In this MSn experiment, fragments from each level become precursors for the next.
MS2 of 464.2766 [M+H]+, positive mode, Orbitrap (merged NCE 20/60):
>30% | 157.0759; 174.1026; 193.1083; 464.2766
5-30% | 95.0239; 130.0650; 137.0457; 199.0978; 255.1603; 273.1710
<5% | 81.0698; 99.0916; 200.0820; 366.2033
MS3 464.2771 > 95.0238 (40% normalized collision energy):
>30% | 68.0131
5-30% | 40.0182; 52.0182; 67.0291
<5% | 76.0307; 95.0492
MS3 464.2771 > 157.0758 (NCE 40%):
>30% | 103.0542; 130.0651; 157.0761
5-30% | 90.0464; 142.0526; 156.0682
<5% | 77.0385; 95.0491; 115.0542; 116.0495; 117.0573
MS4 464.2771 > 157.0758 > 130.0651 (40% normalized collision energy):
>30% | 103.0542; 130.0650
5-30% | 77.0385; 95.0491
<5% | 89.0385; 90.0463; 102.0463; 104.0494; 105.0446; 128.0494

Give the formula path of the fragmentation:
C25H34N7O2+ -(C15H25N5O2)-> C10H9N2+ -(CHN)-> C9H8N+
- Suggest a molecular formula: C25H33N7O2
- Which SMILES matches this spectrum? n1(-c2ccc(CNC(=O)c3cnc(NCCCC)nc3NC3CCC(O)CC3)cc2)ccnc1
